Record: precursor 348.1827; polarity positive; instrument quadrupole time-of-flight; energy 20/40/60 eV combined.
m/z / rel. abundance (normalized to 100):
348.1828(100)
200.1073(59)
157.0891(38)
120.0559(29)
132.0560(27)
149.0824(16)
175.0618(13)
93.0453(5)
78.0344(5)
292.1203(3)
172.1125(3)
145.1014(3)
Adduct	[M+H]+
Formula	C20H21N5O
Smiles	CC(C)(C)c1ccc2cc(C(=O)NCc3nnc4ccccn34)[nH]c2c1
